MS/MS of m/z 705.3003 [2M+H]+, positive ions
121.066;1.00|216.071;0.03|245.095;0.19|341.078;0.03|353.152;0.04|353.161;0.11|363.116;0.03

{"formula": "C17H24N2O4S", "diagnostic_ions": "121.066 = methoxybenzyl", "smiles": "COc1ccc(CN2CC(C(=O)NC(C)CS(C)=O)CC2=O)cc1", "instrument": "Bruker timsTOF Pro 2", "collision_energy": "40 eV", "ccs": "253.8"}
